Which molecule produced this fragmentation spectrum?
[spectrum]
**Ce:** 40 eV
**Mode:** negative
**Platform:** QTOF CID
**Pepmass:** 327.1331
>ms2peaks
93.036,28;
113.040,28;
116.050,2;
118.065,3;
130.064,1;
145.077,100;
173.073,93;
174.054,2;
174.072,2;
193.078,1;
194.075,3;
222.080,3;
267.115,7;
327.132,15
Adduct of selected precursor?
[M-H]-
Which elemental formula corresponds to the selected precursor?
C16H18F3N2O2-
Fragment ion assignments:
267.115 C16H15N2O2-, 145.077 C9H9N2-, 118.065 C8H8N-, 113.040 C6H6FO-
For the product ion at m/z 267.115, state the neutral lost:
F3H3
Chemical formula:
C16H19F3N2O2
What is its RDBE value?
7
Moieties:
amide, primary amine, benzene ring, trifluoromethyl
Give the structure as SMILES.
NC1c2ccccc2CC1NC(=O)C1(C(F)(F)F)CCOCC1
